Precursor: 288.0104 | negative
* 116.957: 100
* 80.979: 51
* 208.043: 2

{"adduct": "[M-H]-", "candidate_formulas": "C11H12ClNO4S (+0.4 ppm), C15H6F3NS (+1.3 ppm), C9H8FN3O5S (+2.8 ppm), C12H8ClN5S (-4.2 ppm); 52 CHNOPSFCl formulas within 10 ppm", "formula": "C11H12ClNO4S", "fragments": "116.957 C4H2ClS-, 80.979 C4HS-", "smiles": "O=C(O)CC1COCCN1C(=O)c1ccc(Cl)s1", "instrument": "Bruker timsTOF Pro 2", "collision_energy": "40 eV", "ccs": "185.8"}
